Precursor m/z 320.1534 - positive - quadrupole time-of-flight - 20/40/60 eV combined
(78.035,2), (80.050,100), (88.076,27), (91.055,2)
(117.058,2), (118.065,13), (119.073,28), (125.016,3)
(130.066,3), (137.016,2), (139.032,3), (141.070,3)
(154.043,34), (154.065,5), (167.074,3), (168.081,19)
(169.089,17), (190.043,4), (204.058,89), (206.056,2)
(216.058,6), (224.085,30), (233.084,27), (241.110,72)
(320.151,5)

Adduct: [M+H]+
Formula: C17H22ClN3O
Fragments: 241.110 C12H18ClN2O+; 233.084 C13H14ClN2+; 224.085 C12H15ClNO+; 204.058 C12H11ClN+; 154.043 C8H9ClN+; 119.073 C8H9N+; 88.076 C4H10NO+; 80.050 C5H6N+
Smiles: c1cc(C(CNCc2cc[nH]c2)N2CCOCC2)ccc1Cl
Name: [2-(4-chlorophenyl)-2-(morpholin-4-yl)ethyl][(1H-pyrrol-3-yl)methyl]amine
